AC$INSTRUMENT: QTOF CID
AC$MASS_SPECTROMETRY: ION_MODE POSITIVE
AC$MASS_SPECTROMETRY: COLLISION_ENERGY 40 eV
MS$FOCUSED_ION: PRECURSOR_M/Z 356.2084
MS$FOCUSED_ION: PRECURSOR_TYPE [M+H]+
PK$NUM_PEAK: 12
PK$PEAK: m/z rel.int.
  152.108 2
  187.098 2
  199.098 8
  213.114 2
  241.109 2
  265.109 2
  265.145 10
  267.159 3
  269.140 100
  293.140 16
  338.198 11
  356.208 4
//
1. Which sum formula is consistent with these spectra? C19H25N5O2
2. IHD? 10
3. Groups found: amide; alcohol; pyridine; piperidine; pyrimidine
4. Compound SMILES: Cc1cc(N2CCCC(O)(CC(=O)N(C)C)C2)nc(-c2ccccn2)n1
